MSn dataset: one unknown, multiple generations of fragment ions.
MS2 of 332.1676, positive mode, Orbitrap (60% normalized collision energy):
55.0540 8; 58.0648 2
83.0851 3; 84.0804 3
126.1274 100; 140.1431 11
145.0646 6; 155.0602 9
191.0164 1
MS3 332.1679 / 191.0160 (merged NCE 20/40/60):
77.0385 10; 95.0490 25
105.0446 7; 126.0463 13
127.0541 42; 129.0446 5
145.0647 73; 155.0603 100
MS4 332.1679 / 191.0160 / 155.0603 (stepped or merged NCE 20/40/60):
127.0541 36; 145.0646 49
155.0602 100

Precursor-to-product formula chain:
C19H26NO2S+, minus C9H19N gives C10H7O2S+
adduct: [M+H]+
formula: C19H25NO2S
smiles: CC1CCCN(C(C)CS(=O)(=O)c2ccc3ccccc3c2)C1
name: 2-(3-methyl-1-piperidinyl)propyl 2-naphthyl sulfone
